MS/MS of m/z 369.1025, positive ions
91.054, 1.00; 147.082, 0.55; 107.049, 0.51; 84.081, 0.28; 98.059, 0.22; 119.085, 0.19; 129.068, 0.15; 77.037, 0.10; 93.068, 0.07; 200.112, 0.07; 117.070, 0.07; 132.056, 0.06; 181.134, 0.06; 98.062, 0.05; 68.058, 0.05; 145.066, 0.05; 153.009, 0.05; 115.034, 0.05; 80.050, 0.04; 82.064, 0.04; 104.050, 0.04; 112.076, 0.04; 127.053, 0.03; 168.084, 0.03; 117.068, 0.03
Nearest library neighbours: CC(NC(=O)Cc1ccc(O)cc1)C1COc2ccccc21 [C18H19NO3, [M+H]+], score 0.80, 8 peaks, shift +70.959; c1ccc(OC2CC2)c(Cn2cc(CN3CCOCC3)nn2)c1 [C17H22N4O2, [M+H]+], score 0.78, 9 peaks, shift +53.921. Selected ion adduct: [M+Na]+. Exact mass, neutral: 346.1129. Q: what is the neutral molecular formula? C18H16F2N2O3. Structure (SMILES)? O=C(NCC(=O)N1CCCc2cccc(O)c21)c1cc(F)cc(F)c1. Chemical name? 3,5-difluoro-N-[2-(8-hydroxy-1,2,3,4-tetrahydroquinolin-1-yl)-2-oxoethyl]benzamide. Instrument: Bruker timsTOF Pro 2. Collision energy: 60 eV. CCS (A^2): 188.1.
